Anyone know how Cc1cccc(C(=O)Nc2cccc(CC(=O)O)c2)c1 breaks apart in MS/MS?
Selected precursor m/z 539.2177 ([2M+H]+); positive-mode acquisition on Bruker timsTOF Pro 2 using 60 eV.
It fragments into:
{"peak_list": [[91.055, 5, "C7H7+"], [119.050, 27, "C8H7O+"], [132.045, 79, "C8H6NO+"], [166.079, 2], [179.084, 2], [181.100, 2], [223.100, 7, "C15H13NO+"], [224.107, 100, "C15H14NO+"]]}
Collision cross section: 219.4
